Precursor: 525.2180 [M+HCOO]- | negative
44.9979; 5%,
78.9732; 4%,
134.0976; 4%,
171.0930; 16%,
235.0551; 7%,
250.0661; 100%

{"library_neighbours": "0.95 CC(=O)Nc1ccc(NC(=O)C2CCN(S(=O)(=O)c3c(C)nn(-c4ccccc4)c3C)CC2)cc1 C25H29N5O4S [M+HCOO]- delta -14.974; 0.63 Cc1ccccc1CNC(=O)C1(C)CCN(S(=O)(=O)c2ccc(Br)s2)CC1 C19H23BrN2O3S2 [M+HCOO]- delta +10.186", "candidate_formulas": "C17H34FN8O3PS (+0.4 ppm), C26H32N4O3S (+0.6 ppm), C16H33FN10O2S2 (-3.2 ppm); 117 CHNOPSFCl formulas within 5 ppm", "formula": "C26H32N4O3S", "precursor_ion": "C27H33N4O5S-", "fragments": "171.0930 C11H11N2-; 134.0976 C9H12N-; 78.9732 HNO2S-", "smiles": "Cc1cc(C)c(NC(=O)C2CCN(S(=O)(=O)c3c(C)nn(-c4ccccc4)c3C)CC2)c(C)c1", "name": "1-[(3,5-DIMETHYL-1-PHENYL-1H-PYRAZOL-4-YL)SULFONYL]-N-(2,4,6-TRIMETHYLPHENYL)PIPERIDINE-4-CARBOXAMIDE", "instrument": "Orbitrap ID-X", "collision_energy": "NCE 60"}
